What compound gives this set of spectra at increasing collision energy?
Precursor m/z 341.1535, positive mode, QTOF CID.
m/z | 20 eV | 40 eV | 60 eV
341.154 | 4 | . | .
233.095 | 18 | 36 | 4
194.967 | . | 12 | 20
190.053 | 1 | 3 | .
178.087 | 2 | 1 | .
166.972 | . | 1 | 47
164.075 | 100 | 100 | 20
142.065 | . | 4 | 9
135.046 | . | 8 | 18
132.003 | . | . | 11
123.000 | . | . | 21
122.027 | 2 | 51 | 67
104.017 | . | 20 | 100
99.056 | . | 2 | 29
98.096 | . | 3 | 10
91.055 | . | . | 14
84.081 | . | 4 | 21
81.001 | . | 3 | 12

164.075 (C6H14NO2S+) rules the low-energy spectrum, and 104.017 (C3H6NOS+) rules the high-energy one.
Precursor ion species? [M+H]+
Note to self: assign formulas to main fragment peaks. 233.095 C9H17N2O3S+; 164.075 C6H14NO2S+; 122.027 C3H8NO2S+; 104.017 C3H6NOS+; 99.056 C4H7N2O+; 91.055 C7H7+; 84.081 C5H10N+; 81.001 CH5O2S+
Neutral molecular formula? C16H24N2O4S
Putative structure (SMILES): Cc1cccc(OCCNC(=O)N2CCC(C)S(=O)(=O)CC2)c1
